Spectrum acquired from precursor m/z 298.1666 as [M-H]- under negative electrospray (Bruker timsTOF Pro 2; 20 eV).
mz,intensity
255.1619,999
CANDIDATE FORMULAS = C16H21N5O (-2.5 ppm), C13H27F2NO2S (+2.7 ppm), C16H26FNOS (+6.6 ppm), C14H26N3O2P (-8.0 ppm); 15 CHNOPSFCl formulas within 10 ppm
FORMULA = C16H21N5O
SMILES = Cc1cccc2c(N3CCCCC3CNC(N)=O)ncnc12
NAME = {[1-(8-methylquinazolin-4-yl)piperidin-2-yl]methyl}urea
